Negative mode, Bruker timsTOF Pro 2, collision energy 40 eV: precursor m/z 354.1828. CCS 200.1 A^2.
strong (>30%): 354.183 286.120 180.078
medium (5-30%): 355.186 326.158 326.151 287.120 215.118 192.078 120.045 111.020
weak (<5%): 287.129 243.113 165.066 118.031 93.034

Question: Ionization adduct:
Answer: [M-H]-
Question: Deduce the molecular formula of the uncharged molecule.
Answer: C20H25N3O3
Question: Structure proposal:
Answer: O=C1NC(=O)C2(CCC(NC3CC4(CCC4)Oc4ccccc43)CC2)N1
